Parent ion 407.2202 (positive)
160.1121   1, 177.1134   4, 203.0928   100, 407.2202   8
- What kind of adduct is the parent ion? [M+H]+
- MolecularFormula: C22H26N6O2
- formula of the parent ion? C22H27N6O2+
- Which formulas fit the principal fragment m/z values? 203.0928 C10H11N4O+; 177.1134 C9H13N4+
- Putative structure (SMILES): CCn1cc(-c2nn(C)cc2C(=O)NC2CCCN(c3ccc(C)cc3)C2=O)cn1
- Instrument: Orbitrap ID-X
- CE: NCE 20
